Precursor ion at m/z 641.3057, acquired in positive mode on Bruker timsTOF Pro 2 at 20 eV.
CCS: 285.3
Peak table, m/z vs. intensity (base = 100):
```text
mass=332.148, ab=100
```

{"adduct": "[2M+Na]+", "neutral_mass": "309.1590", "formula": "C17H19N5O", "fragments": "332.148 C17H19N5NaO+"}
